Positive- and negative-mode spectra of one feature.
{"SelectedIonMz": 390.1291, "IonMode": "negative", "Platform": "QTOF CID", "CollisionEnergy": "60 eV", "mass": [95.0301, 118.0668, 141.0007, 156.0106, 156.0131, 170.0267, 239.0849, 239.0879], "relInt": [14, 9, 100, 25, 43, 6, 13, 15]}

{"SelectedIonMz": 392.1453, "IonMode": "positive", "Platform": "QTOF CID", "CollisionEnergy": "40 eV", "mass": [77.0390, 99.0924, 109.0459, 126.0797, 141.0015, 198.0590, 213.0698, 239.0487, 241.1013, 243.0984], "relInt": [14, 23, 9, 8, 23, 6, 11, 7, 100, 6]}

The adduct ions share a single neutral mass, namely 391.1364 from 390.1291 as [M-H]-; 391.1380 from 392.1453 as [M+H]+.
Which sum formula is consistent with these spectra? C19H22FN3O3S. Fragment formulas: from the [M-H]- precursor, 239.0849 C11H15N2O2S-, 141.0007 C6H5O2S-, 95.0301 C6H4F-. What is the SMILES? O=S(=O)(c1ccccc1)N1CCCN(C(=O)NCc2ccccc2F)CC1.
